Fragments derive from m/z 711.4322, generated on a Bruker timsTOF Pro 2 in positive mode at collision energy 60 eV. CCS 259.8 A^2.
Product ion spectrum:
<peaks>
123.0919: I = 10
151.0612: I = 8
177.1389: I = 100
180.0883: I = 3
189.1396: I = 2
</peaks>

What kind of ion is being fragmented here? [2M+H]+
Formula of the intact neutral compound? C18H25N7O
Give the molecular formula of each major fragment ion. 177.1389 C11H17N2+, 151.0612 C6H7N4O+, 123.0919 C7H11N2+
From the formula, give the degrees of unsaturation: 10
Proposed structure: CC1(C)CN(C(=O)c2nc3n(n2)CCCN3)C1c1nccn1CC1CC1
